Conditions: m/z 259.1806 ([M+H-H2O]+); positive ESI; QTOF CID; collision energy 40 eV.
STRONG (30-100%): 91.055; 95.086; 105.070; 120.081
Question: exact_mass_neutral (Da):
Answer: 276.1838
Question: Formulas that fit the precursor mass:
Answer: C16H24N2O2 (+0.4 ppm), C11H25ClN6 (+3.5 ppm), C9H21FN8O (+6.0 ppm), C15H29ClO2 (-6.2 ppm); 8 CHNOPSFCl formulas within 10 ppm
Question: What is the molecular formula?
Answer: C16H24N2O2
Question: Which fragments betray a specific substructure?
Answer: 91.055 = benzyl/tropylium
Question: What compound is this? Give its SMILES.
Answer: CCC1(CNC(=O)NCc2cccc(CO)c2)CCC1
Question: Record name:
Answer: 3-[(1-ethylcyclobutyl)methyl]-1-{[3-(hydroxymethyl)phenyl]methyl}urea
